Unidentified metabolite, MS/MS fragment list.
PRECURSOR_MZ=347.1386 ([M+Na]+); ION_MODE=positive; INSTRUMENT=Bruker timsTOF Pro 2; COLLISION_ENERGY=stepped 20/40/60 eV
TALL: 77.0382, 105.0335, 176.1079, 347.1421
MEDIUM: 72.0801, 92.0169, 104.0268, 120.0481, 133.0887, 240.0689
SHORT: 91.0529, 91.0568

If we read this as [M+Na]+, the neutral should be 347.1386 - 22.9892 = 324.1494 Da.
Mass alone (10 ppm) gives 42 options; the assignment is C16H24N2O3S, error -4.3 ppm, RDBE 6.
Annotated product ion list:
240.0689 C11H14NO3S+, loss of C5H10NNa
176.1079 C11H14NO+, loss of C5H10NNaO2S
133.0887 C9H11N+, loss of C7H13NNaO3S
120.0481 C4H10NOS+, loss of C12H14NNaO2
92.0169 C2H6NOS+, loss of C14H18NNaO2
91.0568 C4H11S+, loss of C12H13N2NaO3
77.0382 C6H5+, loss of C10H19N2NaO3S; phenyl
72.0801 C4H10N+, loss of C12H14NNaO3S
Match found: C16H24N2O3S / CCC1CN(C(=O)Cc2ccc(CN)cc2)CC(C)S1(=O)=O
